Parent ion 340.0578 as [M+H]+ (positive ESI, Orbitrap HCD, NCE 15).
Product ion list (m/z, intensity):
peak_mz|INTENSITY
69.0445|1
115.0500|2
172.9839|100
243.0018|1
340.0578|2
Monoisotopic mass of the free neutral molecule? 339.0500
Which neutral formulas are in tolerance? C11H18ClF4NS2 (0.0 ppm), C17H13N3OS2 (+1.5 ppm), C22H10FNS (-3.8 ppm); 50 CHNOPSFCl formulas within 5 ppm
Formula: C17H13N3OS2
MS2 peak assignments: 172.9839 C5H5N2OS2+
In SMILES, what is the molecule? Cc1nnc(SCC(=O)n2c3ccccc3c3ccccc32)s1
